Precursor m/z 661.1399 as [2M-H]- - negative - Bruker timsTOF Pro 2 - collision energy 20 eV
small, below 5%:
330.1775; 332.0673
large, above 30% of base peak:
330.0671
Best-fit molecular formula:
C14H13N5O3S
